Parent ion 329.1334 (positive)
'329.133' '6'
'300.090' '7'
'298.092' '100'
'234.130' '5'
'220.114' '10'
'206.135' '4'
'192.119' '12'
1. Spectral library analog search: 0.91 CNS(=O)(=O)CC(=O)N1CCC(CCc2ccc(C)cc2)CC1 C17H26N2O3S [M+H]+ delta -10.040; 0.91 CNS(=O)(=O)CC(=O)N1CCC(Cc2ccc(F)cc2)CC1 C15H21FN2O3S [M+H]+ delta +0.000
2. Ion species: [M+H]+
3. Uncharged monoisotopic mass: 328.1257
4. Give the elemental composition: C15H21FN2O3S
5. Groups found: amide; sulfonamide; benzene ring; piperidine; aryl fluoride
6. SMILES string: CNS(=O)(=O)CC(=O)N1CCC(Cc2ccccc2F)CC1
7. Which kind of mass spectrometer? Bruker timsTOF Pro 2
8. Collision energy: 20 eV
9. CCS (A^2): 176.8
